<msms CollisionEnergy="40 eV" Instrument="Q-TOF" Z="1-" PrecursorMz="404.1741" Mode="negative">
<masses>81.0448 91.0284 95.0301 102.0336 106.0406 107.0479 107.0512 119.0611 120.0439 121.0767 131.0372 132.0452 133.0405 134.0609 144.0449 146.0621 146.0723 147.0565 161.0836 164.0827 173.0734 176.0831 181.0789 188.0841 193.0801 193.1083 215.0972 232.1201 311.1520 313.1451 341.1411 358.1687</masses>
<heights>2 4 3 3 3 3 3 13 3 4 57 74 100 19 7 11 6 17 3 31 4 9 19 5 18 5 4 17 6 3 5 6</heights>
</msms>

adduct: [M+HCOO]-
formula: C18H22FN5O2
fragments: 164.0827 C8H10N3O-; 133.0405 C7H5N2O-; 132.0452 C8H6NO-
smiles: Cn1cc(C2CN(CC(=O)NCc3ccccc3F)CC2C(N)=O)cn1
